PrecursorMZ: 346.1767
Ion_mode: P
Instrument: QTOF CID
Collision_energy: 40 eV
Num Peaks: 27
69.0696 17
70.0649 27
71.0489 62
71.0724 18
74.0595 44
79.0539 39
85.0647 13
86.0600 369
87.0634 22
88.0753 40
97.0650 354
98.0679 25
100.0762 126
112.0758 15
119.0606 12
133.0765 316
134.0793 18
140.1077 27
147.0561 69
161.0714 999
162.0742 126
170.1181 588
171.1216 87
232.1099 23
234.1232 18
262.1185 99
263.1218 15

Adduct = [M+H]+
Formula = C18H23N3O4
Groups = amide, lactam, tertiary amine, benzene ring, morpholine
Smiles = O=C1CN(C(=O)CN2CCOC3(CCCOC3)C2)c2ccccc2N1
